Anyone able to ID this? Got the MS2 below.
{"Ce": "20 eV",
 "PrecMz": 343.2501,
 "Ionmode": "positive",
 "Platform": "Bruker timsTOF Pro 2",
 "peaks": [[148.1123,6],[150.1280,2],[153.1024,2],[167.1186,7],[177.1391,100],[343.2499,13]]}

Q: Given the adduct [M+H]+, what is the neutral mass? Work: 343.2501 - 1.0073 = 342.2428 Da.
Formula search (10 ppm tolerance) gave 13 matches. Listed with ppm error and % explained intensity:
C17H31FN4O2 -0.8 ppm, 100%
C18H35N2O2P -2.3 ppm, 100%
C20H30N4O +2.5 ppm, 100%
C13H27FN10 +7.0 ppm, 92%
C17H34N4OS -7.3 ppm, 100%
Coverage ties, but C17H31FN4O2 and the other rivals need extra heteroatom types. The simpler C20H30N4O is right (+2.5 ppm; RDBE 8).
Major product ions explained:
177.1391 C11H17N2+, loss of C9H14N2O
167.1186 C9H15N2O+, loss of C11H16N2
148.1123 C10H14N+, loss of C10H17N3O
The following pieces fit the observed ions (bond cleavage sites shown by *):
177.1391 *CNCc1cnccc1C(C)(C)C
167.1186 *C1CCOC1c1cnn(CC)c1
148.1123 *Cc1cnccc1C(C)(C)C
Spectrum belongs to [(4-tert-butylpyridin-3-yl)methyl]({[(2S,3R)-2-(1-ethyl-1H-pyrazol-4-yl)oxolan-3-yl]methyl})amine (C20H30N4O); structure given as c1cncc(CNCC2CCOC2c2cnn(CC)c2)c1C(C)(C)C.
